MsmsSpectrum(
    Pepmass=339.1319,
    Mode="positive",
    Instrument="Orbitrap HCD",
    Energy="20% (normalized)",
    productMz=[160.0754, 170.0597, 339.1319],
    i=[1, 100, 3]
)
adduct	[M+H]+
candidate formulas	C19H21ClF2O (-0.8 ppm), C8H19F4N6O2P (+0.9 ppm), C17H17F3N2O2 (+1.2 ppm), C16H22ClF3O2 (-4.2 ppm), C9H16F2N8O4 (-4.8 ppm); 36 CHNOPSFCl formulas within 5 ppm
formula	C17H17F3N2O2
fragments	170.0597 C11H8NO+
smiles	C(C(=O)N1CCC(O)(C(F)(F)F)CC1)c1cccc2cccnc12
